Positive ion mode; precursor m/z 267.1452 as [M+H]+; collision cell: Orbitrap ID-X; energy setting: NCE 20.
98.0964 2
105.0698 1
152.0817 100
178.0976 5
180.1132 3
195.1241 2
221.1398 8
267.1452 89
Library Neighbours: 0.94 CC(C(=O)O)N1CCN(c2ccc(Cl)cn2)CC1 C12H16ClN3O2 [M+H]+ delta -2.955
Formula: C12H18N4O3
Fragments: 221.1398 C11H17N4O+, 178.0976 C9H12N3O+, 152.0817 C7H10N3O+
Smiles: COc1ccnc(N2CCN(C(C)C(=O)O)CC2)n1
